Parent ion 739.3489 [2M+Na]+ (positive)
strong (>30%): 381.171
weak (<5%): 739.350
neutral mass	358.1794
formula	C22H22N4O
instrument	Bruker timsTOF Pro 2
collision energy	stepped 20/40/60 eV
ccs	273.6
